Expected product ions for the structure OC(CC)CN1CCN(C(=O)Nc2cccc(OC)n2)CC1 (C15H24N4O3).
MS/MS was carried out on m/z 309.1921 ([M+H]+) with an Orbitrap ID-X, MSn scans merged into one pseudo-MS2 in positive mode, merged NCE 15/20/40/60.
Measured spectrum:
strong (>30%): 159.1491 [C8H19N2O+] 151.0501 [C7H7N2O2+] 126.0550
medium (5-30%): 93.0209 [C5H3NO+] 82.0287 [C4H4NO+] 56.0495 [C3H6N+] 70.0651 [C4H8N+] 141.1386 [C8H17N2+] 55.0542 [C4H7+] 99.0917 [C5H11N2+] 137.0347 [C6H5N2O2+] 112.1121 [C7H14N+]
